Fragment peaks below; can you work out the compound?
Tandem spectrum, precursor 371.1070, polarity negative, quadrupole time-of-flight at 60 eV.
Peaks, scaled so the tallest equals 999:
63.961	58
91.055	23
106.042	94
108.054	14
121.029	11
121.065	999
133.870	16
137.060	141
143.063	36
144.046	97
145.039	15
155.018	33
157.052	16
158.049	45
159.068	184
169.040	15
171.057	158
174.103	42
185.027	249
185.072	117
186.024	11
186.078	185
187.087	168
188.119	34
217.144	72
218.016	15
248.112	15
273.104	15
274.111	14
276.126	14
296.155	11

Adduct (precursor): [M-H]-. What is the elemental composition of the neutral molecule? C19H20N2O4S. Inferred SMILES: CCc1cc(=O)c2cc(NS(=O)(=O)c3cccc(COC)c3)ccc2[nH]1. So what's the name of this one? N-(2-ethyl-4-oxo-1,4-dihydroquinolin-6-yl)-3-(methoxymethyl)benzene-1-sulfonamide.
